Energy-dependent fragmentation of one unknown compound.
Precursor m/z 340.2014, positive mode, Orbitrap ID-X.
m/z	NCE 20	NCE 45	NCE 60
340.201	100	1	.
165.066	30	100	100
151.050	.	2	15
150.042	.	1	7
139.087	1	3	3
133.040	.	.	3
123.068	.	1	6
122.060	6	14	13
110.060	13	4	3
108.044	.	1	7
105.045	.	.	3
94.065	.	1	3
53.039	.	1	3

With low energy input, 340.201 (C20H26N3O2+) is the prominent product ion; with high energy input, 165.066 (C8H9N2O2+) is.
Precursor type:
[M+H]+
What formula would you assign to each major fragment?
165.066 C8H9N2O2+, 151.050 C7H7N2O2+, 122.060 C7H8NO+, 110.060 C6H8NO+
Predicted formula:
C20H25N3O2
Candidate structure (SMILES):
COc1ccc(CNC(=O)NC2CCC(c3ccccc3)CC2)cn1
